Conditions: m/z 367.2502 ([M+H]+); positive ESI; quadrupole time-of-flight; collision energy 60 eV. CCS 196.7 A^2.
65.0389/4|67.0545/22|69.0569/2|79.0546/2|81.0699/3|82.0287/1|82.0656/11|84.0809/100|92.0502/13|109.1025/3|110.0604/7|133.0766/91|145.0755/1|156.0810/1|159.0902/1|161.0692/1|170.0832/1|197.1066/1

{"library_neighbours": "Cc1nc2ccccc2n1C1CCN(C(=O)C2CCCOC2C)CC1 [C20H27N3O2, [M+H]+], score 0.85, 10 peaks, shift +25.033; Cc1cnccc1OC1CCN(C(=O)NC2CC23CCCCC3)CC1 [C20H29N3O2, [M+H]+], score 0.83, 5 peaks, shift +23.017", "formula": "C22H30N4O", "groups": "urea, benzene ring, piperidine, imidazole", "smiles": "Cc1nc2ccccc2n1C1CCN(C(=O)NC2CC23CCCCC3)CC1"}
